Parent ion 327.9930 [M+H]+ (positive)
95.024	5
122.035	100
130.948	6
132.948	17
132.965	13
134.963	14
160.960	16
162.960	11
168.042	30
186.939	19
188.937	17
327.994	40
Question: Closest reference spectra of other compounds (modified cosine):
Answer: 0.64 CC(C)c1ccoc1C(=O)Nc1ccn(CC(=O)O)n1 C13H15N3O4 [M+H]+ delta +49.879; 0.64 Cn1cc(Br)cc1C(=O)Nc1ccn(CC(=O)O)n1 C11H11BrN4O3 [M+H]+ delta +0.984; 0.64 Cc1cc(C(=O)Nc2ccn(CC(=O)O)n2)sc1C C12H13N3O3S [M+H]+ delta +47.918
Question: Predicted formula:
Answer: C11H10BrN3O4
Question: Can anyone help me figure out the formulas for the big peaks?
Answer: 186.939 C6H4BrO2+; 168.042 C6H6N3O3+; 160.960 C5H6BrO+; 132.965 C4H6Br+; 130.948 C4H4Br+; 122.035 C5H4N3O+; 95.024 C4H3N2O+
Question: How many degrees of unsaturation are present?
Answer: 8
Question: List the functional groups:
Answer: carboxylic acid; amide; furan; pyrazole; aryl bromide
Question: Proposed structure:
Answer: Cc1cc(Br)oc1C(=O)Nc1ccn(CC(=O)O)n1
Question: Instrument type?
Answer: Bruker timsTOF Pro 2
Question: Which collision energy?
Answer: stepped 20/40/60 eV
Question: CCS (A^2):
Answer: 166.3
